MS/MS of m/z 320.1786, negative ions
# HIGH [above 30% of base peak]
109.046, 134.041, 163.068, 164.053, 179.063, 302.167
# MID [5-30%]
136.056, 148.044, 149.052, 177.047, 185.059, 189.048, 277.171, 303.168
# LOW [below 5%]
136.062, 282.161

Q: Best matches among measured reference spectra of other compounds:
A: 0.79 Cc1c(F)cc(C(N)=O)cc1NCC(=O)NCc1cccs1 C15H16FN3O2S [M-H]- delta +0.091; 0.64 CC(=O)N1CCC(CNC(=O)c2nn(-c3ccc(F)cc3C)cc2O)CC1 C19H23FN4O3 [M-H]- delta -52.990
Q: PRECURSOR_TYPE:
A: [M-H]-
Q: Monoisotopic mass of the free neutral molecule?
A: 321.1853
Q: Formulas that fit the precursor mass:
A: C18H28NO2P (+0.3 ppm), C17H24FN3O2 (+1.9 ppm), C10H21F2N9O (+6.7 ppm); 16 CHNOPSFCl formulas within 10 ppm
Q: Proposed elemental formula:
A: C17H24FN3O2
Q: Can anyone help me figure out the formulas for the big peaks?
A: 302.167 C17H21FN3O-; 189.048 C10H6FN2O-; 179.063 C9H8FN2O-; 164.053 C9H7FNO-; 163.068 C9H8FN2-; 149.052 C8H6FN2-; 134.041 C8H5FN-; 109.046 C7H6F-
Q: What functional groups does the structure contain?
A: amide, aniline nitrogen, benzene ring, aryl fluoride
Q: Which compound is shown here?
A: 3-{[(cycloheptylcarbamoyl)methyl]amino}-5-fluoro-4-methylbenzamide
Q: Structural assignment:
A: Cc1c(F)cc(C(N)=O)cc1NCC(=O)NC1CCCCCC1
Q: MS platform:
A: Bruker timsTOF Pro 2
Q: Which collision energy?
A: 40 eV
Q: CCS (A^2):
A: 175.8
